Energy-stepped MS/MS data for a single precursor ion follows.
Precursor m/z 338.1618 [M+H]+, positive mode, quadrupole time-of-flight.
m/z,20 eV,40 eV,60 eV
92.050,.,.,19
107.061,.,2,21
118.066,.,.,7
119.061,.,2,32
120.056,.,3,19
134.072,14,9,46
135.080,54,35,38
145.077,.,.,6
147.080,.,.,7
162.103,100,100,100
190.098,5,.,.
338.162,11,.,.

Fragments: 162.103 C9H12N3+; 134.072 C7H8N3+; 120.056 C6H6N3+; 119.061 C7H7N2+; 107.061 C6H7N2+; 92.050 C6H6N+
Formula: C18H19N5O2
Smiles: CC(C(=O)N1CC(=O)Nc2ccccc21)N1CCc2cncnc2C1
Name: 4-(2-{5H,6H,7H,8H-pyrido[3,4-d]pyrimidin-7-yl}propanoyl)-1,2,3,4-tetrahydroquinoxalin-2-one
